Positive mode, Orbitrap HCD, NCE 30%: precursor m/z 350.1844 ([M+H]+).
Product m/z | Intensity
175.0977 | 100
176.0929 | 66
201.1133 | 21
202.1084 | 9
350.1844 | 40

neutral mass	349.1763
precursor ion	C17H20N9+
fragments	201.1133 C11H13N4+, 176.0929 C8H10N5+, 175.0977 C9H11N4+
formula	C17H19N9
rdbe	13
groups	piperazine; imidazole; pyrazole; pyrimidine
smiles	Cc1cc2c(N3CCN(c4ncnc5c4ncn5C)CC3)nccn2n1
